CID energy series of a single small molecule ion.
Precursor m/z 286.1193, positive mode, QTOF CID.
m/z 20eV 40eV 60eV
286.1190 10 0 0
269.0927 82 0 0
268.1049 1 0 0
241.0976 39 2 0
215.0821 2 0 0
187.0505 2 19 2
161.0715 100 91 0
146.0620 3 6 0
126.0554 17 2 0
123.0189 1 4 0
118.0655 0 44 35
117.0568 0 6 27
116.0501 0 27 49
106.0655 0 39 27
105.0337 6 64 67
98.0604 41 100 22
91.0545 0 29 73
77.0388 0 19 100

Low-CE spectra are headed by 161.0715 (C9H9N2O+); high-CE spectra are headed by 77.0388 (C6H5+).
1. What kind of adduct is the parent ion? [M+H]+
2. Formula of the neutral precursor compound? C15H15N3O3
3. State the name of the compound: N1-(5-phenyl-1,2-oxazol-3-yl)cyclobutane-1,2-dicarboxamide
4. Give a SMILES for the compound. NC(=O)C1CCC1C(=O)Nc1cc(-c2ccccc2)on1
